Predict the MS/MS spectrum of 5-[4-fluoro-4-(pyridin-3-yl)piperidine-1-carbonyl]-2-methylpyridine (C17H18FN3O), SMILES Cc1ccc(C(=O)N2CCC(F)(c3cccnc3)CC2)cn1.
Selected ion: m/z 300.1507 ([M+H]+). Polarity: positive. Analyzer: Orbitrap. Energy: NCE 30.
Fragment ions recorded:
ions = {300.1505: (6, "C17H19FN3O+"), 280.1445: (23, "C17H18N3O+"), 173.0707: (6, "C10H9N2O+"), 149.0705: (8, "C8H9N2O+"), 132.0803: (11, "C9H10N+"), 122.0595: (5, "C7H8NO+"), 120.0439: (100, "C7H6NO+")}
